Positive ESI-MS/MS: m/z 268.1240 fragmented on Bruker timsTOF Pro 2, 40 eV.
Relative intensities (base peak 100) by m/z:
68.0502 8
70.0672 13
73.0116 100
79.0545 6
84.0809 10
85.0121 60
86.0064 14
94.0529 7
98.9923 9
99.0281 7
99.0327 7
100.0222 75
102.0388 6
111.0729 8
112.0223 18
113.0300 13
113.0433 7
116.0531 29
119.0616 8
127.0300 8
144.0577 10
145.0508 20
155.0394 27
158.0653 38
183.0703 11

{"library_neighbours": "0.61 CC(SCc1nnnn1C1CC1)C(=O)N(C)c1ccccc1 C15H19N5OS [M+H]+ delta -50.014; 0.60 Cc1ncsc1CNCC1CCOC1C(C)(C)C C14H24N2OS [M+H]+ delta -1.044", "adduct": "[M+H]+", "neutral_mass": "267.1154", "formula": "C11H17N5OS", "fragments": "158.0653 C7H12NOS+, 155.0394 C5H7N4S+, 116.0531 C5H10NS+, 112.0223 C5H6NS+, 100.0222 C4H6NS+, 86.0064 C3H4NS+, 85.0121 C4H5S+, 73.0116 C3H5S+", "rdbe": "6", "groups": "amide, thioether", "smiles": "CC(SCc1nnnn1C1CC1)C(=O)NC1CC1"}
